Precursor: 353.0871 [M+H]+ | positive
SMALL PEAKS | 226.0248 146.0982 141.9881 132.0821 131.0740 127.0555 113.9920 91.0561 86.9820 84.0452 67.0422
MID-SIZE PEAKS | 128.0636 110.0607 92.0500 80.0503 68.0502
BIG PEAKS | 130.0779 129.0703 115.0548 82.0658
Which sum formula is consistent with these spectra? C16H21BrN2O2
Assign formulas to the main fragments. 130.0779 C10H10+, 129.0703 C10H9+, 128.0636 C10H8+, 110.0607 C6H8NO+, 92.0500 C6H6N+, 82.0658 C5H8N+, 80.0503 C5H6N+, 68.0502 C4H6N+
Which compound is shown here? rac-N-[1-(5-bromo-2-methylphenyl)cyclopropyl]-2-[(3R,4S)-4-hydroxypyrrolidin-3-yl]acetamide
Any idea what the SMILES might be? Cc1ccc(Br)cc1C1(NC(=O)CC2CNCC2O)CC1
Instrument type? Bruker timsTOF Pro 2
Collision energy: 60 eV
Collision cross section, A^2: 174.6
